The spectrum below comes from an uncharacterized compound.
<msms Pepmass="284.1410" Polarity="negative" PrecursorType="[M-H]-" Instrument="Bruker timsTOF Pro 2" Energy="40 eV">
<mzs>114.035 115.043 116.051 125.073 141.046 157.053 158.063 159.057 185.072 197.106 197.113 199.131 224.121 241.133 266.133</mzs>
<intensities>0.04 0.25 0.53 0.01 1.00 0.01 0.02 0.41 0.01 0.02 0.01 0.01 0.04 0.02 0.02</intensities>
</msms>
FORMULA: C16H19N3O2
SMILES: CC(C)C1C(=O)NCCN1C(=O)c1cccc2cc[nH]c12
